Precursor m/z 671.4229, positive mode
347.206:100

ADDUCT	[2M+Na]+
FORMULA	C16H28N4O3
PRECURSOR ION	C32H56N8NaO6+
INSTRUMENT	Bruker timsTOF Pro 2
COLLISION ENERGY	20 eV
CCS	250.1
